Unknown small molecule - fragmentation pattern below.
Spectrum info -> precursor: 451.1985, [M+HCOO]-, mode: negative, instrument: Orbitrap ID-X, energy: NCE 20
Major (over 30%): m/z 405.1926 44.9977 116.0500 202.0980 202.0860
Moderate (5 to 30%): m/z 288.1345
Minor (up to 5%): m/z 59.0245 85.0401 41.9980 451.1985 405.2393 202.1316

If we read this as [M+HCOO]-, the neutral should be 451.1985 - 44.9982 = 406.2003 Da.
Candidates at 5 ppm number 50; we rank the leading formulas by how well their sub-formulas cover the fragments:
C21H28F2N4S +0.1 ppm, 99%
C23H26N4O3 -0.5 ppm, 99%
C13H24F2N10O3 +0.5 ppm, 99%
Tied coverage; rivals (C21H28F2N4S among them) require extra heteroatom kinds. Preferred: C23H26N4O3, -0.5 ppm, RDBE 13.
With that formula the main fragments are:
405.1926 C23H25N4O3-, loss of formic acid from the adduct (CH2O2)
288.1345 C15H18N3O3-, loss of C9H9NO2
202.0980 C11H12N3O-, loss of C13H15NO4
116.0500 C8H6N-, loss of C16H21N3O5
85.0401 C3H5N2O-, loss of C21H22N2O4
59.0245 CH3N2O-, loss of C23H24N2O4
What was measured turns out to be CCOc1ccc(N2CC(NC(=O)NCCn3ccc4ccccc43)CC2=O)cc1, i.e. C23H26N4O3.
